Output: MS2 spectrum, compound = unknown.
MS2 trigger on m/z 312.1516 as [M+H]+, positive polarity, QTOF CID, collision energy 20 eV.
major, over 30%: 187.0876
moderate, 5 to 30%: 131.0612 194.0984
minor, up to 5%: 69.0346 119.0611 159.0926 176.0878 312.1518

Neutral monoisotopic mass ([M+H]+): 312.1516 - 1.0073 = 311.1443 Da
formula_candidates=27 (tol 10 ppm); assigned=C18H18FN3O; error=+3.0 ppm; rdbe=11
Key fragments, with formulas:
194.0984 C11H13FNO+, loss of C7H6N2
187.0876 C11H11N2O+, loss of C7H8FN
Substructure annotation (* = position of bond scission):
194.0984 *CC(C)C(=O)Nc1cc(F)ccc1C
187.0876 *C(=O)C(C)Cn1ncc2ccccc21
Best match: Cc1ccc(F)cc1NC(=O)C(C)Cn1ncc2ccccc21 [C18H18FN3O]
